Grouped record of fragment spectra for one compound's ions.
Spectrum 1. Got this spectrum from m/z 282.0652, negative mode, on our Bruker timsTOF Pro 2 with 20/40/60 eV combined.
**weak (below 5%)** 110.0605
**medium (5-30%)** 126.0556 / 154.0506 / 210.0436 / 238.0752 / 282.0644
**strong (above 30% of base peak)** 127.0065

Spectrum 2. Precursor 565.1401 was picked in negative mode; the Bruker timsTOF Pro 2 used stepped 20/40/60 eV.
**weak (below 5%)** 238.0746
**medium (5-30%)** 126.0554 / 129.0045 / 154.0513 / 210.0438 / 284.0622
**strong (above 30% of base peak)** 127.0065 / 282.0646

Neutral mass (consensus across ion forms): 283.0725 from 282.0652 as [M-H]-, 283.0737 from 565.1401 as [2M-H]-
formula: C12H14ClN3O3
fragments: from the [M-H]- precursor, 238.0752 C11H13ClN3O-, 210.0436 C9H9ClN3O-, 154.0506 C7H8NO3-, 127.0065 C5H4ClN2-, 126.0556 C6H8NO2-
smiles: O=C(CN1CCCC1C(=O)O)Nc1ccc(Cl)cn1
